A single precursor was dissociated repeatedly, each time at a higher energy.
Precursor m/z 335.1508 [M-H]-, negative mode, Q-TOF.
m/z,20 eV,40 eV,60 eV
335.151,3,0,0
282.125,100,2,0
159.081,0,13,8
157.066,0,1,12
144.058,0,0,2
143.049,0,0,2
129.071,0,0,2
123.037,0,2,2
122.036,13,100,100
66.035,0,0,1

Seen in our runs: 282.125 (C16H16N3O2-) tops the low-energy scan, 122.036 (C5H4N3O-) tops the high-energy scan.
Question: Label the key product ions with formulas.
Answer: 282.125 C16H16N3O2-, 159.081 C11H11O-, 157.066 C11H9O-, 122.036 C5H4N3O-
Question: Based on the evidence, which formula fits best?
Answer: C19H20N4O2
Question: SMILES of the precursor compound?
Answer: Cc1cc(NC(=O)c2oc3c(C)ccc(C)c3c2C)n(CCC#N)n1
